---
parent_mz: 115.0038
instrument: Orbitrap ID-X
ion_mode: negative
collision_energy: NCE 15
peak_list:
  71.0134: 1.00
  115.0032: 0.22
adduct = [M-H]-
formula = C4H4O4
rdbe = 3
np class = Fatty acids > Fatty Acids and Conjugates
smiles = O=C(O)C=CC(=O)O
reported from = Arabidopsis thaliana, Caenorhabditis elegans, Vicia faba, Prunus avium and others
